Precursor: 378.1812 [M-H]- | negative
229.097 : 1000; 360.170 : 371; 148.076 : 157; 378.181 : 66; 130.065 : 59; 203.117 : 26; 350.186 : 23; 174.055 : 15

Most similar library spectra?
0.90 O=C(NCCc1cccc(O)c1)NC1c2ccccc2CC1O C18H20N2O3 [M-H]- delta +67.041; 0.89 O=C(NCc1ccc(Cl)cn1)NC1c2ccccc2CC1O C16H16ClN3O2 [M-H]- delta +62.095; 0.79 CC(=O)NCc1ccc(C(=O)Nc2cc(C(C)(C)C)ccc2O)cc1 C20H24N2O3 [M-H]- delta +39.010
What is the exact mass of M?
379.1896
State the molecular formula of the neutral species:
C22H25N3O3
Assign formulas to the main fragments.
360.170 C22H22N3O2-, 229.097 C13H13N2O2-, 148.076 C9H10NO-, 130.065 C9H8N-
Substructures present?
amide, alcohol, urea, benzene ring
Which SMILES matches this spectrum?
O=C(NCc1cccc(NC(=O)C2CCC2)c1)NC1c2ccccc2CC1O
Instrument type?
Orbitrap ID-X
Which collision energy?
NCE 20
